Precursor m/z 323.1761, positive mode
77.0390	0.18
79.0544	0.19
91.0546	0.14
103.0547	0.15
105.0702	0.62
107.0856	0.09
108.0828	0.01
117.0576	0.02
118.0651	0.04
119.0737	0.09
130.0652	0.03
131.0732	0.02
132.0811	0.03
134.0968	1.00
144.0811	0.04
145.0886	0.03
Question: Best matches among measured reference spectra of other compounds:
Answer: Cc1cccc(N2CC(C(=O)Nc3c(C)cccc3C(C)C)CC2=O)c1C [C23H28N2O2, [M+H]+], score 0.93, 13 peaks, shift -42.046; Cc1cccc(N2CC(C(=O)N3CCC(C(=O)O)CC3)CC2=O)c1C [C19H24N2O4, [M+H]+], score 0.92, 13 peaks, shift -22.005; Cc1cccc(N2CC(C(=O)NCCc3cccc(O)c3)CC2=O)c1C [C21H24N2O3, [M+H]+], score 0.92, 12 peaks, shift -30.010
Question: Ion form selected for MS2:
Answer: [M+H]+
Question: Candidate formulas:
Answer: C20H22N2O2 (+2.2 ppm), C19H27ClO2 (-3.5 ppm), C15H23ClN6 (+4.8 ppm), C17H23F5 (-9.8 ppm); 28 CHNOPSFCl formulas within 10 ppm
Question: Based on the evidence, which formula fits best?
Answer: C20H22N2O2
Question: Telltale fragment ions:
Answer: 77.0390 = phenyl
Question: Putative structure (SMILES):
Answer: C1(C(=O)Nc2ccccc2C)CC(=O)N(c2cccc(C)c2C)C1
Question: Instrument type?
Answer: Bruker timsTOF Pro 2
Question: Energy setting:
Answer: 60 eV
Question: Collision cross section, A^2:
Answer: 181.7
